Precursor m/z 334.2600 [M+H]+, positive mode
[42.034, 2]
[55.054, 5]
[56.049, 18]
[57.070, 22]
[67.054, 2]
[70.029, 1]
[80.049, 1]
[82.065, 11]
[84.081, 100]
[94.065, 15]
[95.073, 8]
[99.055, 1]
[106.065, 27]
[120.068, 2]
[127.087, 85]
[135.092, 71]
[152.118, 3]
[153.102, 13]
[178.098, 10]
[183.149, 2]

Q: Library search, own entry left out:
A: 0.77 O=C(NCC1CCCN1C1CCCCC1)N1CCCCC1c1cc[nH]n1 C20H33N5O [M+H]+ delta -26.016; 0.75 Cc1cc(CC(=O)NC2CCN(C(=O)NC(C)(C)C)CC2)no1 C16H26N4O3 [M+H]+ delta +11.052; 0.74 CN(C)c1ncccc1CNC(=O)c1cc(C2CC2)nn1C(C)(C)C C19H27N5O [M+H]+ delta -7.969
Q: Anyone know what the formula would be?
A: C18H31N5O
Q: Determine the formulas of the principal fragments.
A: 135.092 C8H11N2+, 127.087 C6H11N2O+, 84.081 C5H10N+
Q: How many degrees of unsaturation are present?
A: 6
Q: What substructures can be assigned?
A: tertiary amine; urea; pyridine; piperidine
Q: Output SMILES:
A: CN(C)c1cccc(CNC(=O)NC2CCN(C(C)(C)C)CC2)n1
Q: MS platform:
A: Orbitrap ID-X
Q: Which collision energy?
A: 60% (normalized)
